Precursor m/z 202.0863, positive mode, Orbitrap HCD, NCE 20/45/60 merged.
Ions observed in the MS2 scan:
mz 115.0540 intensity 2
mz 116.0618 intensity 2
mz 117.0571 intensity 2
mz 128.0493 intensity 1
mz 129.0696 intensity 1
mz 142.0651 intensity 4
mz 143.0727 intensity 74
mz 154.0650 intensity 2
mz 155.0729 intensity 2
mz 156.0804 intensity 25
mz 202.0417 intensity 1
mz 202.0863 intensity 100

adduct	[M+H]+
formula	C12H11NO2
name	4-quinolinepropanoic acid
smiles	c1ccc2nccc(CCC(=O)O)c2c1
